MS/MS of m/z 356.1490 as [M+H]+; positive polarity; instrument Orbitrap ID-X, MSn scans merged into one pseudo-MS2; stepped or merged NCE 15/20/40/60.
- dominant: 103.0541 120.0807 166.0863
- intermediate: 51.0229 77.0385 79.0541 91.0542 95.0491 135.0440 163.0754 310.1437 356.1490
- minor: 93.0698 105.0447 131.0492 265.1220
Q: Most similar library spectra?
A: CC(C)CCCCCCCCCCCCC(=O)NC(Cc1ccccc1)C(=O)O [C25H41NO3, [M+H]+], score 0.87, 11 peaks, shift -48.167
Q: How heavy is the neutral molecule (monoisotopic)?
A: 355.1420
Q: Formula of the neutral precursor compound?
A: C20H21NO5
Q: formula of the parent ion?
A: C20H22NO5+
Q: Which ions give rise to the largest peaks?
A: 166.0863 C9H12NO2+, 163.0754 C10H11O2+, 120.0807 C8H10N+, 103.0541 C8H7+, 77.0385 C6H5+
Q: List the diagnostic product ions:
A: 120.0807 = phenylalanine immonium, 91.0542 = benzyl/tropylium, 77.0385 = phenyl
Q: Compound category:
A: Organic acids and derivatives > Carboxylic acids and derivatives
Q: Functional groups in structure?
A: carboxylic acid; amide; benzene ring
Q: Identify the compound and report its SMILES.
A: O=C(Cc1ccc2c(c1)OCCCO2)NC(Cc1ccccc1)C(=O)O
